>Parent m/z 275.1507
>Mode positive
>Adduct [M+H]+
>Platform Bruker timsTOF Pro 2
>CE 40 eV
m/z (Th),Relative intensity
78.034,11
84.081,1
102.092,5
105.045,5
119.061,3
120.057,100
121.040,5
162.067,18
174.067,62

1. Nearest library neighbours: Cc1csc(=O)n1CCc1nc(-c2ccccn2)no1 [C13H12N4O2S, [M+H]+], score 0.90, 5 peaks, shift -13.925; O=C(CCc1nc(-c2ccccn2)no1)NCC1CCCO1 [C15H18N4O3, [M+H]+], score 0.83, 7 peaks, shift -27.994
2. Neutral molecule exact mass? 274.1430
3. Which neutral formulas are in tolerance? C14H18N4O2 (+1.6 ppm), C11H22ClF3N2 (+3.9 ppm), C13H23ClN2O2 (-5.0 ppm); 12 CHNOPSFCl formulas within 10 ppm
4. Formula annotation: C14H18N4O2
5. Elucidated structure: CC(C)(C)C(=O)NCCc1nc(-c2ccccn2)no1
